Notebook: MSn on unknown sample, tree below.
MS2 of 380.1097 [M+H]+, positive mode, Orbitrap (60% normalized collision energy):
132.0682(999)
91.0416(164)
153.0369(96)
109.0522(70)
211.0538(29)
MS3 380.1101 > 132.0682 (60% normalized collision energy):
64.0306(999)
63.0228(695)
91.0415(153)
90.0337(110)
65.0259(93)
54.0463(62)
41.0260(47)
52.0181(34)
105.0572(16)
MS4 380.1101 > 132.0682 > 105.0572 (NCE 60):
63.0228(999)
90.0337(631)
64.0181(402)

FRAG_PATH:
C17H22N3O3S2+ -(C9H14NO3S2)-> C8H8N2+ -(CHN)-> C7H7N+
Question: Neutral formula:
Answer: C17H21N3O3S2
Question: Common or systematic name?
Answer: N-(4-{N-[(5-propyl-3-thienyl)carbonyl]ethanehydrazonoyl}phenyl)methanesulfonamide
Question: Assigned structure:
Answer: CCCc1cc(C(=O)NN=C(C)c2ccc(NS(C)(=O)=O)cc2)cs1
